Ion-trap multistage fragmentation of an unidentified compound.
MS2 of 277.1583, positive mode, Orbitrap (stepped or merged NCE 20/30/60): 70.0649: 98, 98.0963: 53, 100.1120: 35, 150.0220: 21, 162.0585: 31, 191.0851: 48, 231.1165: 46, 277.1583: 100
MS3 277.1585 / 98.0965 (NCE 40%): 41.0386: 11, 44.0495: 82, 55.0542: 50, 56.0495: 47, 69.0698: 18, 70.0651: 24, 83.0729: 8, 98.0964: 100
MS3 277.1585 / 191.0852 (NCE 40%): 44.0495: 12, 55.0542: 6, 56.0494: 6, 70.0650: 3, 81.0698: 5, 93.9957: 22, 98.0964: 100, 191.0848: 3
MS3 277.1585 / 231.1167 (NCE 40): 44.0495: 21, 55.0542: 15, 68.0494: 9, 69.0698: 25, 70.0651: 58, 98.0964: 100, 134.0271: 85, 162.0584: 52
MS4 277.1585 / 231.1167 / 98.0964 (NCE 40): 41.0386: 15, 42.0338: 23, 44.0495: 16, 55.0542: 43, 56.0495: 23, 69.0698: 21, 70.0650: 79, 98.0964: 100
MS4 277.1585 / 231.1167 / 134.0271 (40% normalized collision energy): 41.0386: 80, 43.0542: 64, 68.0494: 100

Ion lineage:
C12H25N2O3S+, minus C6H13NO3S gives C6H12N+
C12H25N2O3S+, minus C5H10O gives C7H15N2O2S+
C12H25N2O3S+, minus C2H6O gives C10H19N2O2S+, minus C4H7NO2S gives C6H12N+
C12H25N2O3S+, minus C2H6O gives C10H19N2O2S+, minus C6H11N gives C4H8NO2S+
Adduct: [M+H]+
Formula: C12H24N2O3S
Name: 2-[1-(azepane-1-sulfonyl)pyrrolidin-2-yl]ethan-1-ol
Smiles: C1CCN(S(=O)(=O)N2CCCCCC2)C1CCO
